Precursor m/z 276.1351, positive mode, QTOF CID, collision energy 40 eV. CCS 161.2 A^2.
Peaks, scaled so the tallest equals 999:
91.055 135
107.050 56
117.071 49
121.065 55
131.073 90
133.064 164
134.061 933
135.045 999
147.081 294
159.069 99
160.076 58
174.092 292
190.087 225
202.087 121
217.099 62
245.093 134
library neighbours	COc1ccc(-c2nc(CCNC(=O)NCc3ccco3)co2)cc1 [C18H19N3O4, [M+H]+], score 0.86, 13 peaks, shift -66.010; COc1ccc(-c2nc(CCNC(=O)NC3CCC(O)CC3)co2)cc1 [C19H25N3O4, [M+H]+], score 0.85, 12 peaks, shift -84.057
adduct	[M+H]+
neutral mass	275.1270
formula	C14H17N3O3
groups	methoxy, urea, benzene ring
smiles	CNC(=O)NCCc1coc(-c2ccc(OC)cc2)n1
